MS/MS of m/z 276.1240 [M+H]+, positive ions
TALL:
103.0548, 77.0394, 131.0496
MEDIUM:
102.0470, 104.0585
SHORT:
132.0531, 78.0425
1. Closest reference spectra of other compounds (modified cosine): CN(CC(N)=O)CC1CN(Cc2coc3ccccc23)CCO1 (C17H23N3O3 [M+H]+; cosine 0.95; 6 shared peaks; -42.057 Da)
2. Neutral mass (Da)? 275.1158
3. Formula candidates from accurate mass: C15H17NO4 (+3.5 ppm), C10H18ClN5O2 (+6.6 ppm), C16H18FNS (+8.5 ppm); 20 CHNOPSFCl formulas within 10 ppm
4. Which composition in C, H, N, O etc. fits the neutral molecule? C15H17NO4
5. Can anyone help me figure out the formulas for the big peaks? 131.0496 C9H7O+, 103.0548 C8H7+, 77.0394 C6H5+
6. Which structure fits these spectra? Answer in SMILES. O=C(O)CC1CN(Cc2coc3ccccc23)CCO1
7. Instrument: Bruker timsTOF Pro 2
8. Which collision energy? 60 eV
